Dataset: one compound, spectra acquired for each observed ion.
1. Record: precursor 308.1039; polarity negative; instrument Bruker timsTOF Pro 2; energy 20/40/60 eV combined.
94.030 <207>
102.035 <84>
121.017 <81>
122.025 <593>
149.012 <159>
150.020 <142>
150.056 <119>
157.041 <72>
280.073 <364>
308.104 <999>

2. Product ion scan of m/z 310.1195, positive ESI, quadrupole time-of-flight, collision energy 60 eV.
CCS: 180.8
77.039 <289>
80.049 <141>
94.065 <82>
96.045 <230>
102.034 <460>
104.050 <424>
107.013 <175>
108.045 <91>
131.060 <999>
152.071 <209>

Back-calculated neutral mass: 309.1112 from 308.1039 as [M-H]-; 309.1122 from 310.1195 as [M+H]+.
- Proposed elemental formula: C17H15N3O3
- MS2 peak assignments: from the [M-H]- precursor, 280.073 C15H10N3O3-; 150.020 C7H4NO3-; 149.012 C7H3NO3-; 122.025 C6H4NO2-; 94.030 C5H4NO-
- Annotated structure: N#Cc1cccc(NCC(=O)Nc2ccc3c(c2)OCCO3)c1
- What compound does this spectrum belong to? 2-[(3-cyanophenyl)amino]-N-(2,3-dihydro-1,4-benzodioxin-6-yl)acetamide
